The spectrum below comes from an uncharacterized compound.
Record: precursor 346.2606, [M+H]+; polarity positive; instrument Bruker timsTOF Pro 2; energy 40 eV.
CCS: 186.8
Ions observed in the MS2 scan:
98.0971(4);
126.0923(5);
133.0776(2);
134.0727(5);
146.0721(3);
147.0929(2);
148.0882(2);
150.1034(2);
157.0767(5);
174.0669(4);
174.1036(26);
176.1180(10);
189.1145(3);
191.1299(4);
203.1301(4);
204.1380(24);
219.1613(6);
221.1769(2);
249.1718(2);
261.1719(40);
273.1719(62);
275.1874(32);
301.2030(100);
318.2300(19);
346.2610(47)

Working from [M+H]+: M = 346.2606 - 1.0073 = 345.2533 Da.
10 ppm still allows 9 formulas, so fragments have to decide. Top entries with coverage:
C19H31N5O +1.3 ppm, 93%
C16H32FN5O2 -2.0 ppm, 4%
C19H39NS2 +2.7 ppm, 70%
C17H36N3O2P -3.4 ppm, 2%
C18H35NO5 +5.2 ppm, 1%
m/z 174.1036 fits C19H31N5O (as C10H12N3+) and rules out C19H39NS2.
Scoring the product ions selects C19H31N5O (mass error +1.3 ppm, RDBE 7).
Fragment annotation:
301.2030 C17H25N4O+, loss of dimethylamine or ethylamine (C2H7N)
275.1874 C15H23N4O+, loss of C4H9N
273.1719 C15H21N4O+, loss of C4H11N
261.1719 C14H21N4O+, loss of C5H11N
174.1036 C10H12N3+, loss of C9H20N2O
Annotation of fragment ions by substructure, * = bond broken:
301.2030 *C1CCN(c2nc(C(=O)N3CCC(C)CC3)nc(C)c2C)C1
174.1036 *c1nc(C)c(C)c(N2CCC(*)C2)n1
Top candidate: (3R)-1-[5,6-dimethyl-2-(4-methylpiperidine-1-carbonyl)pyrimidin-4-yl]-N,N-dimethylpyrrolidin-3-amine, C19H31N5O, SMILES Cc1nc(C(=O)N2CCC(C)CC2)nc(N2CCC(N(C)C)C2)c1C
